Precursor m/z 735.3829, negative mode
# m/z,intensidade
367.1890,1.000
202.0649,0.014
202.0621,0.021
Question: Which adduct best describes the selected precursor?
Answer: [2M-H]-
Question: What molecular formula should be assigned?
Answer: C19H24N6O2
Question: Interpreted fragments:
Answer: 367.1890 C19H23N6O2-
Question: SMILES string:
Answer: Cc1nc2cc(=O)[nH]n2c(C)c1CC(=O)N1CCC(Cn2cccn2)CC1
Question: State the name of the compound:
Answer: 5,7-dimethyl-6-(2-oxo-2-{4-[(1H-pyrazol-1-yl)methyl]piperidin-1-yl}ethyl)-1H,2H-pyrazolo[1,5-a]pyrimidin-2-one
Question: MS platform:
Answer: Bruker timsTOF Pro 2
Question: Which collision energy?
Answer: stepped 20/40/60 eV
Question: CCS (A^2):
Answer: 262.4
